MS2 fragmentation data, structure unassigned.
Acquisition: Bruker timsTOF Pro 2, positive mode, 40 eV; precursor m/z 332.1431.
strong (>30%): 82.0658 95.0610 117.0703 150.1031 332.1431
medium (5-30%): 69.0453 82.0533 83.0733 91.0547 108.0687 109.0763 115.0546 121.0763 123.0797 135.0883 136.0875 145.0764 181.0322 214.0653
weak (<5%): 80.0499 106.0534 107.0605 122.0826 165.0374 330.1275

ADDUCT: [M+H]+
PRECURSOR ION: C17H22N3O2S+
FRAGMENTS: 150.1031 C8H12N3+; 117.0703 C9H9+; 95.0610 C5H7N2+; 82.0658 C5H8N+; 69.0453 C3H5N2+
DIAGNOSTIC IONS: 91.0547 = benzyl/tropylium
FORMULA: C17H21N3O2S
SMILES: O=S(=O)(c1ccc2c(c1)CCC2)N1CCC(c2ncc[nH]2)CC1
NAME: 1-(2,3-dihydro-1H-indene-5-sulfonyl)-4-(1H-imidazol-2-yl)piperidine
